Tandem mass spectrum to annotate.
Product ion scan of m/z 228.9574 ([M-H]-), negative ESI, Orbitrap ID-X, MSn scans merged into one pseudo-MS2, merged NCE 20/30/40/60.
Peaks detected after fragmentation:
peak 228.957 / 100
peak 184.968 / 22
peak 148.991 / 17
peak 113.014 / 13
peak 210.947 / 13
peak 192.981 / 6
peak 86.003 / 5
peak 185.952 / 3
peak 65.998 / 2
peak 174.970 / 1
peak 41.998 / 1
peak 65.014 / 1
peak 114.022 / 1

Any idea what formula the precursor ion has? C8H3Cl2N2O2-. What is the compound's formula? C8H4Cl2N2O2. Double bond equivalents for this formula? 7. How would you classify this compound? Hydroxyindoles. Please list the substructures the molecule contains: benzene ring, indole, aryl chloride. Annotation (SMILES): O=Nc1c(O)[nH]c2c(Cl)c(Cl)ccc12.
